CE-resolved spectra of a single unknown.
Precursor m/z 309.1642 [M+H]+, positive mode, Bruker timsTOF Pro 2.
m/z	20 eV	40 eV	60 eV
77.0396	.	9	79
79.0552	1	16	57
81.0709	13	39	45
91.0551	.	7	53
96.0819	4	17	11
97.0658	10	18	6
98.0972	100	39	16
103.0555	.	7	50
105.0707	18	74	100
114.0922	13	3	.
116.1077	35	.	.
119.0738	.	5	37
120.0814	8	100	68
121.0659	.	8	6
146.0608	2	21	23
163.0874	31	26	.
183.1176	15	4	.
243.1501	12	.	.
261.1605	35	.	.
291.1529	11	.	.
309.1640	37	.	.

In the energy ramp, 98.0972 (C6H12N+) starts as the base peak and 105.0707 (C8H9+) ends as it.
FRAGMENTS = 291.1529 C16H23N2OS+; 261.1605 C15H21N2O2+; 243.1501 C15H19N2O+; 163.0874 C9H11N2O+; 146.0608 C9H8NO+; 120.0814 C8H10N+; 119.0738 C8H9N+; 116.1077 C6H14NO+
FORMULA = C16H24N2O2S
SMILES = CSCc1cccc(CNC(=O)NC2CCC(O)CC2)c1
